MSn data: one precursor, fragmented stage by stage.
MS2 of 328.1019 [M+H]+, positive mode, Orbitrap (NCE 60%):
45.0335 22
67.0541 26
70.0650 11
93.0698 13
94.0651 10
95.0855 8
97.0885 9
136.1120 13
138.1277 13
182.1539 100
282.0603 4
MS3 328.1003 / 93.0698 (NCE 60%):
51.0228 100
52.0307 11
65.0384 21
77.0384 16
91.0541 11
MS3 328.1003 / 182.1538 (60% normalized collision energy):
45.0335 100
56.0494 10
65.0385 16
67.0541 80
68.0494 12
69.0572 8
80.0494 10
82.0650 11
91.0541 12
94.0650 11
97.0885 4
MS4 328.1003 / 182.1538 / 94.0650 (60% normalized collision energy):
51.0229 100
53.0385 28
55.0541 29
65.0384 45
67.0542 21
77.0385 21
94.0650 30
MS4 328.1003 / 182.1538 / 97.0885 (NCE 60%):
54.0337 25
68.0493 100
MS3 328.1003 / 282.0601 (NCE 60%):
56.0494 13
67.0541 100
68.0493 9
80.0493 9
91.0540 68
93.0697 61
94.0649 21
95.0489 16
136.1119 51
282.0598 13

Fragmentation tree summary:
C14H23BrN3O+, minus C7H14BrN3O gives C7H9+
C14H23BrN3O+, minus C3H3BrN2 gives C11H20NO+, minus C5H12O gives C6H8N+
C14H23BrN3O+, minus C3H3BrN2 gives C11H20NO+, minus C5H9O gives C6H11N+
C14H23BrN3O+, minus C2H6O gives C12H17BrN3+
Formula: C14H22BrN3O
Smiles: C(CN1C2CCC1CC(n1cc(Br)cn1)C2)OCC
